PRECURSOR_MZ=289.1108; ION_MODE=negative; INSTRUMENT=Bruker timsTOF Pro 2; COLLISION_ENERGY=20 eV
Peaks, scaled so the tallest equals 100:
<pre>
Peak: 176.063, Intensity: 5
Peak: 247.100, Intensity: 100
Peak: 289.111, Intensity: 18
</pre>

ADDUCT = [M-H]-
NEUTRAL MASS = 290.1179
CANDIDATE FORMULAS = C14H15FN4O2 (+0.6 ppm), C11H19ClF4N2 (+2.7 ppm), C8H20ClFN4O4 (+8.2 ppm); 34 CHNOPSFCl formulas within 10 ppm
FORMULA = C14H15FN4O2
FRAGMENTS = 247.100 C12H12FN4O-; 176.063 C9H7FN3-
RDBE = 9
SMILES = CC(=O)N(C)CC(=O)Nc1ccc(-n2cccn2)c(F)c1
